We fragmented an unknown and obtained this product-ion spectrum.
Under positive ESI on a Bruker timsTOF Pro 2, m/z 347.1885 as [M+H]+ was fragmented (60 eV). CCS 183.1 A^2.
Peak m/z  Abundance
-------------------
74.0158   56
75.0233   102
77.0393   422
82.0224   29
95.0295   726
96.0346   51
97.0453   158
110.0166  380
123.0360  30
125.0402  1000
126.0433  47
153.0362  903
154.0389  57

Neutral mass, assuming [M+H]+: 347.1885 - 1.0073 = 346.1812 Da.
Taking C18H23FN4O2 from the 46 candidates at 10 ppm (+2.1 ppm error, RDBE 9).
Fragment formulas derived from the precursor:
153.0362 C8H6FO2+, loss of C10H18N4
125.0402 C7H6FO+, loss of C11H18N4O
97.0453 C6H6F+, loss of C12H18N4O2
95.0295 C6H4F+, loss of C12H20N4O2
75.0233 C6H3+, loss of C12H21FN4O2
Taken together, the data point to COc1cc(C(=O)N2CCC(c3nncn3C(C)C)CC2)ccc1F (C18H23FN4O2).
